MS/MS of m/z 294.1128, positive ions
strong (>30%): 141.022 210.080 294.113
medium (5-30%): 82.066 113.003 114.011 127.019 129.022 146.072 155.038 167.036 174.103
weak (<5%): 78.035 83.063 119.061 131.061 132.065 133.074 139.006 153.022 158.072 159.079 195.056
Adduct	[M+H]+
Neutral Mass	293.1043
Candidate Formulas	C7H18ClF2N5O3 (-3.8 ppm), C13H16ClN5O (+4.0 ppm), C13H15F4NO2 (+5.6 ppm), C11H20NO6P (+9.2 ppm), C13H21F2NS2 (-9.6 ppm); 32 CHNOPSFCl formulas within 10 ppm
Formula	C13H16ClN5O
Fragments	210.080 C10H13ClN3+, 174.103 C10H12N3+, 167.036 C8H8ClN2+, 155.038 C7H8ClN2+, 141.022 C6H6ClN2+, 129.022 C5H6ClN2+, 114.011 C5H5ClN+, 82.066 C5H8N+
Smiles	Cc1noc(C2CN(c3ccncc3Cl)CCN2C)n1
Instrument	Bruker timsTOF Pro 2
Collision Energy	stepped 20/40/60 eV
Ccs	163.6
